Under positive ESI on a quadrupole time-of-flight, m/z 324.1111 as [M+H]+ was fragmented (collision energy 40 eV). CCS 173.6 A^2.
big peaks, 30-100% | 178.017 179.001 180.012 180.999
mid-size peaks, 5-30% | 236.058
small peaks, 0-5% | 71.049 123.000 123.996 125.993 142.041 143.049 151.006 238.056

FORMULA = C15H18ClN3O3
GROUPS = amide; benzene ring; pyrazole; aryl chloride
SMILES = CC(COC1CCOC1)NC(=O)c1n[nH]c2ccc(Cl)cc12
